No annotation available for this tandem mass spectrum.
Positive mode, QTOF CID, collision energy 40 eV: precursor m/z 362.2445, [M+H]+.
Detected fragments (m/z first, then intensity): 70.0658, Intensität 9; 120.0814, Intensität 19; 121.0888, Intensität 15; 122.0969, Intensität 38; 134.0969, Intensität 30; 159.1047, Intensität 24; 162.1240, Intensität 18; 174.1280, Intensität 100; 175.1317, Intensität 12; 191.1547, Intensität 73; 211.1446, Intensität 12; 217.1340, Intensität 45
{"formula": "C20H31N3O3", "smiles": "CCC1CN(C)c2ccccc2CN1C(=O)NCC1(OC)CCOCC1"}
